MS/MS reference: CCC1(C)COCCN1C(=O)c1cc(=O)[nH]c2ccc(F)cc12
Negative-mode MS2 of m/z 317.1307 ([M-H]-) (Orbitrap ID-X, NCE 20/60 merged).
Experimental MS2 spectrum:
add_peak(317.131, 100) [C17H18FN2O3-] add_peak(162.035, 44) add_peak(142.029, 35) [C9H4NO-] add_peak(134.041, 2) [C8H5FN-]
